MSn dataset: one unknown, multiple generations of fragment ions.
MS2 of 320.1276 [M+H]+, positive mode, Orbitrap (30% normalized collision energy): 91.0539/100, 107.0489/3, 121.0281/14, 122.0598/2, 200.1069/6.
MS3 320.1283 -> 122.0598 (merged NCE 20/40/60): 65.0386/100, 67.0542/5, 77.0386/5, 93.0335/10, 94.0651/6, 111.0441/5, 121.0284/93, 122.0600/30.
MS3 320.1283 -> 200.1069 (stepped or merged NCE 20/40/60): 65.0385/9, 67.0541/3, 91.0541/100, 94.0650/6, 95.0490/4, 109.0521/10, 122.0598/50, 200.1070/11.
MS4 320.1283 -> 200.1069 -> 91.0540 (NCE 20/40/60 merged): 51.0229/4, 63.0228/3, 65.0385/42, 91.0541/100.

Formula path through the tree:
C20H18NO3+ -(C13H10O2)-> C7H8NO+
C20H18NO3+ -(C7H4O2)-> C13H14NO+ -(C6H7NO)-> C7H7+
FORMULA	C20H17NO3
SMILES	c1cc(NC(=O)c2ccccc2OCc2ccccc2)ccc1O
